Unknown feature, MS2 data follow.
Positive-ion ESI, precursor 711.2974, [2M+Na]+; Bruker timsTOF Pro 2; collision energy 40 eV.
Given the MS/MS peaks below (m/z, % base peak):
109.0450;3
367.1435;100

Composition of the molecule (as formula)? C19H21FN2O3. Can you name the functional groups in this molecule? amide, benzene ring, aryl fluoride. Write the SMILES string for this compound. O=C(c1cc(C2CC2)on1)N(Cc1ccc(F)cc1)C1CCOCC1.
